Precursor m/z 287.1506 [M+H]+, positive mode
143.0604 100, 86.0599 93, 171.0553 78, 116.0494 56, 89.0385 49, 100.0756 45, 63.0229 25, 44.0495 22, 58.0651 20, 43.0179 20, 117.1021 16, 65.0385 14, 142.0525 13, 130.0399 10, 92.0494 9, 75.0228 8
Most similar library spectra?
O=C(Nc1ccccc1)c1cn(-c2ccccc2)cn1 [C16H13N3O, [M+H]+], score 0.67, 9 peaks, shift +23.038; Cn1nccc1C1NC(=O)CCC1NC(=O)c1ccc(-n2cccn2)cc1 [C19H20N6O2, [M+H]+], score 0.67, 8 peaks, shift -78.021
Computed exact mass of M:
286.1430
Molecular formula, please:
C15H18N4O2
Fragment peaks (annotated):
171.0553 C10H7N2O+; 143.0604 C9H7N2+; 86.0599 C4H8NO+
What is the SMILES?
CC(=O)NCCN(C)C(=O)c1ccccc1-c1ncc[nH]1
Instrument:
Orbitrap ID-X, MSn scans merged into one pseudo-MS2
CE:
merged NCE 15/20/30/40/60
